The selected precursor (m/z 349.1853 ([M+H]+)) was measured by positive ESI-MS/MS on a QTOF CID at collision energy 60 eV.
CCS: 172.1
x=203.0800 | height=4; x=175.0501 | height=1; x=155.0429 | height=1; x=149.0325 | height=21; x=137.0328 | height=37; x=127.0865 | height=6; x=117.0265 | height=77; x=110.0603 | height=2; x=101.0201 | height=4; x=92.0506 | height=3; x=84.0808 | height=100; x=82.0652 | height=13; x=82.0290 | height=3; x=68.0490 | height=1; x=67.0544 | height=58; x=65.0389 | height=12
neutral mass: 348.1773
formula: C15H23F3N4O2
precursor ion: C15H24F3N4O2+
smiles: CCC(COC)NC(=O)N1CCC(n2ccc(C(F)(F)F)n2)CC1
